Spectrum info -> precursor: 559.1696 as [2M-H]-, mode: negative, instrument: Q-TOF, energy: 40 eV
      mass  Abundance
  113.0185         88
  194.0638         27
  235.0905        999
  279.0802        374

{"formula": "C13H16N2O3S", "smiles": "O=C(NCc1nc(C(=O)O)cs1)C1CC2CCC1C2"}
